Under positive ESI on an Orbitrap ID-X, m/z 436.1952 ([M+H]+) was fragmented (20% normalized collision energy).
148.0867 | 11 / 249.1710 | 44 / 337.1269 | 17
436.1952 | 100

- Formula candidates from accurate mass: C21H24F3N5O2 (-0.7 ppm), C13H26ClF4N9O (-1.3 ppm), C16H34ClNO10 (+1.8 ppm), C18H33F4NO2S2 (-2.2 ppm), C21H30ClN5OS (+4.5 ppm); 72 CHNOPSFCl formulas within 5 ppm
- Elemental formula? C21H24F3N5O2
- Interpreted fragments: 337.1269 C16H16F3N4O+; 249.1710 C13H21N4O+; 148.0867 C8H10N3+
- Structure, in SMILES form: Cn1c(CNC(=O)C2CCC2)nc2c1CN(C(=O)Nc1ccc(C(F)(F)F)cc1)CC2
